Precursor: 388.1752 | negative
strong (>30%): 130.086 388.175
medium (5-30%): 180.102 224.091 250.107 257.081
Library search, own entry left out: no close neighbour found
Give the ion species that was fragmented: [M-H]-
Candidate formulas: C14H24FN7O5 (+0.5 ppm), C15H32ClNO8 (+2.1 ppm), C21H27NO6 (-3.5 ppm), C12H29FN5O6P (-3.8 ppm), C14H27ClF3N5O2 (+5.0 ppm); 37 CHNOPSFCl formulas within 5 ppm
Write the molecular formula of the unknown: C21H27NO6
Loss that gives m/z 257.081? C6H13NO2
Substance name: EiM07-28543
Annotation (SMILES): C(Cc1c(C)c2ccc(OC)c(C)c2oc1=O)C(=O)NC(CC(C)C)C(=O)O
Which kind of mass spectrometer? Orbitrap ID-X
Which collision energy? NCE 20
